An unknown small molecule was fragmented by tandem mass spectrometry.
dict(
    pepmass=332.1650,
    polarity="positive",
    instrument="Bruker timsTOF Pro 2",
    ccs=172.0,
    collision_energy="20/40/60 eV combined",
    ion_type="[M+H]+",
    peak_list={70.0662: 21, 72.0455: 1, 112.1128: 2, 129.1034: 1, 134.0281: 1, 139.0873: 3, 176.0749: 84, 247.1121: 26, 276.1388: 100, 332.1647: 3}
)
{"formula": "C14H25N3O4S", "groups": "amide, sulfonamide, pyrrolidine", "smiles": "C1CN(C(=O)C2CCCN2S(=O)(=O)CCC)CN1C(=O)CC"}
